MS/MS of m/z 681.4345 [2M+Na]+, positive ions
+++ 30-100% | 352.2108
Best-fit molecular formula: C18H27N5O. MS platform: Bruker timsTOF Pro 2. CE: 40 eV. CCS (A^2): 266.5.
